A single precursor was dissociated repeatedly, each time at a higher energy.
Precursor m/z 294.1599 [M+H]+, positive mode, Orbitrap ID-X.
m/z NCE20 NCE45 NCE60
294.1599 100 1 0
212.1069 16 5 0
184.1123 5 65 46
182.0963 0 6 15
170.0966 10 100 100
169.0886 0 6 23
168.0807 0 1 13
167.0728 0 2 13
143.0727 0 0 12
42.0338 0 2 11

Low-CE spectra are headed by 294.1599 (C18H20N3O+); high-CE spectra are headed by 170.0966 (C12H12N+).
MS2 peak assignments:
212.1069 C14H14NO+; 184.1123 C13H14N+; 182.0963 C13H12N+; 170.0966 C12H12N+; 169.0886 C12H11N+; 168.0807 C12H10N+; 167.0728 C12H9N+; 143.0727 C10H9N+
Which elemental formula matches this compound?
C18H19N3O
Class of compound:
Organoheterocyclic compounds > Indoles and derivatives > Carbazoles
Structure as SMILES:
c1cn(CC2CCc3c(c4ccccc4n3C)C2=O)c(C)n1
Name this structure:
ondansetron
